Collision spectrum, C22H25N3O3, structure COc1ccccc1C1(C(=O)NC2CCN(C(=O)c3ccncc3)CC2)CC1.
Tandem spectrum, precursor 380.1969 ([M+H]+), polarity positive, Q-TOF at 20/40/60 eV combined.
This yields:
pic 380.1970 intensité 1.000; pic 175.0757 intensité 0.287; pic 147.0808 intensité 0.935; pic 135.0557 intensité 0.183; pic 132.0573 intensité 0.100; pic 119.0858 intensité 0.152; pic 91.0545 intensité 0.683; pic 80.0494 intensité 0.189
